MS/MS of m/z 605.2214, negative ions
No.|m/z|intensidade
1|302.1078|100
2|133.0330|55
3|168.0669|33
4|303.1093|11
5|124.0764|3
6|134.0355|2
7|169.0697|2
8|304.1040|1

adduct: [2M-H]-
formula: C13H21NO5S
fragments: 302.1078 C13H20NO5S-; 168.0669 C8H10NO3-; 133.0330 C5H9O2S-
smiles: C(CC(=O)N1CCC(C(=O)O)C1)S(=O)(=O)C1CCCC1
instrument: Bruker timsTOF Pro 2
collision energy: 20/40/60 eV combined
ccs: 247.4
